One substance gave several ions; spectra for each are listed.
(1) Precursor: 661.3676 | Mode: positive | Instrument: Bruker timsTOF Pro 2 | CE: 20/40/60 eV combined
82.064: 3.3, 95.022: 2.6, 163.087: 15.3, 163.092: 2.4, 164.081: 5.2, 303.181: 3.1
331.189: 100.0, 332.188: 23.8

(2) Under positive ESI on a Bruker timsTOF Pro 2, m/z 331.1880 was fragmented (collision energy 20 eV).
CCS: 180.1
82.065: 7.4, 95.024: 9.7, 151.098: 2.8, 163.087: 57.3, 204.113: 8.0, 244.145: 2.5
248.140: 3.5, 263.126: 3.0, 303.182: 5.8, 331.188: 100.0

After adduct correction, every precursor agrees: 330.1802 from 661.3676 as [2M+H]+; 330.1807 from 331.1880 as [M+H]+.
- State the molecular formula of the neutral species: C16H22N6O2
- Which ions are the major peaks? from the [M+H]+ precursor, 248.140 C13H18N3O2+, 204.113 C11H14N3O+, 163.087 C9H11N2O+, 95.024 C4H3N2O+, 82.065 C5H8N+
- Output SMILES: n1c(C(=O)N2CCC(O)(Cn3ccnn3)C2)ccn1C1CCCC1
- Which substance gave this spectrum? 1-(1-cyclopentyl-1H-pyrazole-3-carbonyl)-3-[(1H-1,2,3-triazol-1-yl)methyl]pyrrolidin-3-ol
